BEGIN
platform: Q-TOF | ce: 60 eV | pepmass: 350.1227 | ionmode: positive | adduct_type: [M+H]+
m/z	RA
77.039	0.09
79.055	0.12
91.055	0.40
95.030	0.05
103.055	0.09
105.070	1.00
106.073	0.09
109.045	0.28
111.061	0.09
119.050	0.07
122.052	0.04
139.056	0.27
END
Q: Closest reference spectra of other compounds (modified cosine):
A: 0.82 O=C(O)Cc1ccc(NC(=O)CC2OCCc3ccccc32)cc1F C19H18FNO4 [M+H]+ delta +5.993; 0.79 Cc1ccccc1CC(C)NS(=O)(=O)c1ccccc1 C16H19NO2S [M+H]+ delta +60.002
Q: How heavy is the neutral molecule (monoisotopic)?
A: 349.1148
Q: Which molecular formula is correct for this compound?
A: C18H20FNO3S
Q: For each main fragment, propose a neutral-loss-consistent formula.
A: 119.050 C8H7O+, 109.045 C7H6F+, 105.070 C8H9+, 103.055 C8H7+, 95.030 C6H4F+, 91.055 C7H7+, 79.055 C6H7+, 77.039 C6H5+
Q: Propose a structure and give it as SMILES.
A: Cc1cccc(CC(=O)NC(C)c2ccc(S(C)(=O)=O)c(F)c2)c1
Q: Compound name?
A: N-[1-(3-fluoro-4-methanesulfonylphenyl)ethyl]-2-(3-methylphenyl)acetamide
